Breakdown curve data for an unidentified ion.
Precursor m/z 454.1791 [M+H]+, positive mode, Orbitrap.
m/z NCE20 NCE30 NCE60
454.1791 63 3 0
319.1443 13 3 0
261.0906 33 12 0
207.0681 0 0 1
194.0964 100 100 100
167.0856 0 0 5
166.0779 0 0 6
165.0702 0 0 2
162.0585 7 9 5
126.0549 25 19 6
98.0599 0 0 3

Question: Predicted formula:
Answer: C24H27N3O4S
Question: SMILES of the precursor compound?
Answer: N1(c2ccc3c(c2)Cc2ccccc2-3)CC(C(=O)NCCN2CCS(=O)(=O)CC2)CC1=O
